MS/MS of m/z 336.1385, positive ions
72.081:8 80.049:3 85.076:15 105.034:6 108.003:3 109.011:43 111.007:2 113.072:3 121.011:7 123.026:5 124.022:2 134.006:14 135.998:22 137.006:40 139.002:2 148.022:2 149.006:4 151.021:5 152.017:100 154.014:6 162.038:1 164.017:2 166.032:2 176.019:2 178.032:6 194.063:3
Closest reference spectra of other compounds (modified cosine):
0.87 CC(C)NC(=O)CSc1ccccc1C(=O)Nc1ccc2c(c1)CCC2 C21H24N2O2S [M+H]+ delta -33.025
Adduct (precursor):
[M+H]+
Which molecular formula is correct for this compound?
C16H21N3O3S
Major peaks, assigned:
152.017 C7H6NOS+, 137.006 C7H5OS+, 134.006 C7H4NS+, 109.011 C6H5S+, 85.076 C4H9N2+
RDBE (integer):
8
SMILES:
CC(C)NC(=O)CSc1ccccc1C(=O)N1CCNC(=O)C1
Instrument:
Bruker timsTOF Pro 2
Which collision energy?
60 eV
CCS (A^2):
178.7
